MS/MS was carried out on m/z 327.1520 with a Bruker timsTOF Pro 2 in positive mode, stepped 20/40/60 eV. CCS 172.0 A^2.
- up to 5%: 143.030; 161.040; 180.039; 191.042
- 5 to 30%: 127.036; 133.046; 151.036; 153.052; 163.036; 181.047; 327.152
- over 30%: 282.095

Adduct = [M+H]+
Candidate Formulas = C16H20F2N2O3 (+1.6 ppm), C13H25Cl2FN4 (+2.1 ppm), C10H23ClN6O4 (-6.8 ppm), C9H23FN8S2 (-7.3 ppm), C13H24F2N2O3S (-8.7 ppm); 43 CHNOPSFCl formulas within 10 ppm
Formula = C16H20F2N2O3
Fragments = 282.095 C14H14F2NO3+, 163.036 C10H5F2+, 153.052 C9H7F2+
Neutral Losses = C2H7N (dimethylamine or ethylamine) to 282.095
Rdbe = 7
Smiles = CN(C)CCN(CC(=O)O)C(=O)C1CC1c1cccc(F)c1F
